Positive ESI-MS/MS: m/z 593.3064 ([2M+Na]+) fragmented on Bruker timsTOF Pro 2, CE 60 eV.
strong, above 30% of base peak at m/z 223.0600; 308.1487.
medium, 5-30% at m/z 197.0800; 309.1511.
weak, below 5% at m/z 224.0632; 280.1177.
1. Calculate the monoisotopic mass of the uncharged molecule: 285.1590
2. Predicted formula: C15H19N5O
3. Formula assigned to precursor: C30H38N10NaO2+
4. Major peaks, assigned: 308.1487 C15H19N5NaO+, 223.0600 C10H8N4NaO+, 197.0800 C9H10N4Na+
5. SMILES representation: O=C(NCc1nncn1-c1ccccc1)NCC1CCC1
